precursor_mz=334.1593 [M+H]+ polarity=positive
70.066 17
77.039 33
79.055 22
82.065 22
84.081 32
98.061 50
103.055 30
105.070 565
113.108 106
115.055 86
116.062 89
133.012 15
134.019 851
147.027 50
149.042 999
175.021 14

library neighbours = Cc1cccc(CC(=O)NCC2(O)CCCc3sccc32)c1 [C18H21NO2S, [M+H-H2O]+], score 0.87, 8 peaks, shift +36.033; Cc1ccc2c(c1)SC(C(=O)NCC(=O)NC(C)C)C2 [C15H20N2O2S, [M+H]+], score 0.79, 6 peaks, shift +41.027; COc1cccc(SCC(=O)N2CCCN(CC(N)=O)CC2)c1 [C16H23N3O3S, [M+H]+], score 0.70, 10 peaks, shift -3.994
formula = C17H23N3O2S
precursor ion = C17H24N3O2S+
fragments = 149.042 C9H9S+; 134.019 C8H6S+; 116.062 C9H8+; 113.108 C6H13N2+; 105.070 C8H9+
smiles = c1cc(C)cc2c1CC(C(=O)N1CCCN(CC(N)=O)CC1)S2
instrument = Bruker timsTOF Pro 2
collision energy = 60 eV
ccs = 174.2
